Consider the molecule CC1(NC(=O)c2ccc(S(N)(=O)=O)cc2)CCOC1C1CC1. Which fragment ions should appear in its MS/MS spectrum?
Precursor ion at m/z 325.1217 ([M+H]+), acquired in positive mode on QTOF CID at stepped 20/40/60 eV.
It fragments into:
75.023  18
91.055  15
107.086  15
120.045  15
121.029  15
125.097  58
184.007  80
325.122  100
CCS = 180.2
